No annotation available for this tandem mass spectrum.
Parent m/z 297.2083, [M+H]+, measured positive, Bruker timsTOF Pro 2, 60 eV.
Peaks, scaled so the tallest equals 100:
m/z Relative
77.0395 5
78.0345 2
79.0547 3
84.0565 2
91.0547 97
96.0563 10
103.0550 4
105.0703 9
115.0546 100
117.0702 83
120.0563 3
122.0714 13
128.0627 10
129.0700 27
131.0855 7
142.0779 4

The [M+H]+ assignment implies a neutral mass of 297.2083 - 1.0073 = 296.2010 Da.
Accurate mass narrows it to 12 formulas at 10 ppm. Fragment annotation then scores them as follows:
C15H25FN4O -0.7 ppm, 67%
C18H24N4 +3.1 ppm, 100%
C8H22F2N10 +4.5 ppm, 58%
C17H28O4 +7.6 ppm, 34%
C15H28N4S -8.3 ppm, 63%
Scoring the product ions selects C18H24N4 (mass error +3.1 ppm, RDBE 9).
Key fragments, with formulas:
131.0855 C10H11+, loss of C8H14N4
129.0700 C10H9+, loss of C8H16N4
128.0627 C10H8+, loss of C8H17N4
122.0714 C6H8N3+, loss of C12H17N
117.0702 C9H9+, loss of C9H16N4
115.0546 C9H7+, loss of C9H18N4
105.0703 C8H9+, loss of C10H16N4
96.0563 C4H6N3+, loss of C14H19N
91.0547 C7H7+, loss of C11H18N4; benzyl/tropylium
Fragment-to-structure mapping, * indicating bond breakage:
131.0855 *C(c1ccccc1)C(*)(C)C
129.0700 *C(c1ccccc1)C(*)(C)C
122.0714 *C1CCc2ncnn2C1
105.0703 *CC(*)c1ccccc1
The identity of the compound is CC1(C)C(NC2CCc3ncnn3C2)CC1c1ccccc1, formula C18H24N4.
Alternative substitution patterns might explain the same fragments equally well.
